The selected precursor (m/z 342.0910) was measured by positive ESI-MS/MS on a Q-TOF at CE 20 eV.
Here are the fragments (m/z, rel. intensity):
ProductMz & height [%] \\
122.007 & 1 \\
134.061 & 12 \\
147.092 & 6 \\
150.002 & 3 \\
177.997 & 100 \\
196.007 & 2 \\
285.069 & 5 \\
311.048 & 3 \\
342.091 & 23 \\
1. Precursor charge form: [M+H]+
2. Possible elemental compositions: C17H15N3O3S (+0.9 ppm), C11H17ClF5NO3 (+5.9 ppm), C10H16FN3O9 (-9.8 ppm); 85 CHNOPSFCl formulas within 10 ppm
3. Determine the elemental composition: C17H15N3O3S
4. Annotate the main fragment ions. 285.069 C15H13N2O2S+, 177.997 C8H4NO2S+, 147.092 C9H11N2+, 134.061 C8H8NO+
5. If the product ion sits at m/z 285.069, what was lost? C2H3NO
6. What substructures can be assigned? amide; benzene ring; thiophene
7. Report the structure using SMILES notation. CNC(=O)c1ccc(NC(=O)c2ncoc2-c2cccs2)c(C)c1
